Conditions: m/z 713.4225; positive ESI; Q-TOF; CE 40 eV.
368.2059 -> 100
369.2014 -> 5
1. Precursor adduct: [2M+Na]+
2. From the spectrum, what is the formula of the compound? C18H27N5O2
3. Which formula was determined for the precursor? C36H54N10NaO4+
4. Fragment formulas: 368.2059 C18H27N5NaO2+
